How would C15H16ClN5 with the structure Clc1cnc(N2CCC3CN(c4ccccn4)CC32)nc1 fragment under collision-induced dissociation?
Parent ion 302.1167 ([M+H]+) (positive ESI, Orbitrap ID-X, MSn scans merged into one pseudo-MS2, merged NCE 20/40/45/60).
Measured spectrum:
{"masses": [51.0229,67.0540,77.0384,78.0337,79.0540,85.9791,95.0490,96.0443,103.0056,107.0601,130.0165,131.0005,142.0165,173.1073,180.0323,192.0322,208.0636,302.1167], "heights": [11,10,6,12,14,4,9,24,4,31,18,9,17,21,8,5,100,73], "assignment": ["C4H3+","C5H7+","C6H5+","C5H4N+","C6H7+","","","","","C6H7N2+","C4H5ClN3+","","C5H5ClN3+","C11H13N2+","C8H7ClN3+","C9H7ClN3+","C10H11ClN3+","C15H17ClN5+"]}
